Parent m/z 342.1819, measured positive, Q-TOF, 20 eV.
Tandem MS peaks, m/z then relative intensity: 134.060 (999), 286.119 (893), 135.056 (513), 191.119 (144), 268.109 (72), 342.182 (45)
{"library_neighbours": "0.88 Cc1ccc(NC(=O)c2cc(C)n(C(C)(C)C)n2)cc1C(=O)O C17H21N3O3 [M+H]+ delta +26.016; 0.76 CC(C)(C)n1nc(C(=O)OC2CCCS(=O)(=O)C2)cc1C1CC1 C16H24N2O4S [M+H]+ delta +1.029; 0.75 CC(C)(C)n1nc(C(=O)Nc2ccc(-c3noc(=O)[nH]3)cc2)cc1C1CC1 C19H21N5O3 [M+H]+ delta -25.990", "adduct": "[M+H]+", "formula": "C19H23N3O3", "smiles": "Cc1ccc(C(=O)O)cc1NC(=O)c1cc(C2CC2)n(C(C)(C)C)n1"}
